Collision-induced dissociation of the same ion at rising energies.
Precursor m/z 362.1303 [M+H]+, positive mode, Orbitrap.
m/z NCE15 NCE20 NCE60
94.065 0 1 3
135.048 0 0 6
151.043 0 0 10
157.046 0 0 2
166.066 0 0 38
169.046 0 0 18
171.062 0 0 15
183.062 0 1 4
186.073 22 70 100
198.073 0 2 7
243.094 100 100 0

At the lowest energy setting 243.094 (C11H13F2N2O2+) is the base peak; at the highest, 186.073 (C9H10F2NO+) is.
1. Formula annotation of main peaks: 243.094 C11H13F2N2O2+, 186.073 C9H10F2NO+, 171.062 C9H9F2O+, 169.046 C9H7F2O+, 166.066 C9H9FNO+, 151.043 C8H6FNO+
2. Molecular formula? C18H17F2N3O3
3. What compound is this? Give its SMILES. N(C(=O)NC1C(=O)NCC1c1c(F)cc(OC)cc1F)c1ccccc1
